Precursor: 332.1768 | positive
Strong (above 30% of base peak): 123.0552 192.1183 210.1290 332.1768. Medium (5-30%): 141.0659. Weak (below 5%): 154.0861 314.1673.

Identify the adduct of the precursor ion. [M+H]+
Monoisotopic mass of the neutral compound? 331.1696
Based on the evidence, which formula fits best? C18H22FN3O2
PRECURSOR_FORMULA: C18H23FN3O2+
Assign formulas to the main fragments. 210.1290 C12H17FNO+; 192.1183 C12H15FN+; 123.0552 C6H7N2O+
Annotated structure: O=C(CCc1cnc[nH]1)N1CCC(O)(Cc2ccccc2F)CC1
Assigned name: 1-{4-[(2-fluorophenyl)methyl]-4-hydroxypiperidin-1-yl}-3-(1H-imidazol-4-yl)propan-1-one
MS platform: Orbitrap ID-X
Energy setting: NCE 20
